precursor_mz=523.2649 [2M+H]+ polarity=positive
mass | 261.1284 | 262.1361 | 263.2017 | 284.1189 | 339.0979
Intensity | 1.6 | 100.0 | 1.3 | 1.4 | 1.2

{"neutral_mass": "261.1277", "formula": "C14H16FN3O", "instrument": "Bruker timsTOF Pro 2", "collision_energy": "20 eV", "ccs": "217.4"}
